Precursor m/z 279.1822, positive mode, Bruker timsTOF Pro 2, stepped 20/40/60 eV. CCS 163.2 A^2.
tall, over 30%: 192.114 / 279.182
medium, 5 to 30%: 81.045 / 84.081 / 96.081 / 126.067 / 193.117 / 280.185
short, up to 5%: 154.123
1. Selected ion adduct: [M+H]+
2. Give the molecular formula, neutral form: C14H22N4O2
3. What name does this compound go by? N-[(1R,2S)-2-(3-hydroxypyrrolidin-1-yl)cyclopentyl]-2-(1H-pyrazol-1-yl)acetamide
4. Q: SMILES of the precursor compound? O=C(Cn1cccn1)NC1CCCC1N1CCC(O)C1
